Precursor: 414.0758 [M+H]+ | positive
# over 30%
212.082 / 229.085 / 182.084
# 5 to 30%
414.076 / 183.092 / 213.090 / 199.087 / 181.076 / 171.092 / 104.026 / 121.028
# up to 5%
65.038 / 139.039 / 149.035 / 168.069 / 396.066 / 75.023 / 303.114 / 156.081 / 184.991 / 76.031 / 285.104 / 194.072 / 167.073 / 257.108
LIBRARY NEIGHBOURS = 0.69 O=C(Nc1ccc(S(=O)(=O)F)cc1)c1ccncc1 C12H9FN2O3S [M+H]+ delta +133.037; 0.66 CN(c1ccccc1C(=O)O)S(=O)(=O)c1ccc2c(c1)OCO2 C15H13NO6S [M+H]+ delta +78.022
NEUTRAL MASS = 413.0682
CANDIDATE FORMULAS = C25H13F2NOS (-0.2 ppm), C19H21ClFNO2S2 (-0.3 ppm), C19H15N3O6S (+0.9 ppm), C15H18ClF2NO8 (-0.9 ppm), C20H17ClN3O3P (-2.6 ppm); 111 CHNOPSFCl formulas within 5 ppm
FORMULA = C19H15N3O6S
FRAGMENTS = 212.082 C12H10N3O+; 199.087 C12H11N2O+; 183.092 C12H11N2+; 181.076 C12H9N2+; 171.092 C11H11N2+
SMILES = Cc1cc([N+](=O)[O-])c(NS(=O)(=O)c2cccc(C(=O)O)c2)cc1-c1cccnc1
NAME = Alofanib
INSTRUMENT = Orbitrap ID-X
COLLISION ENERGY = NCE 20/45/60 merged
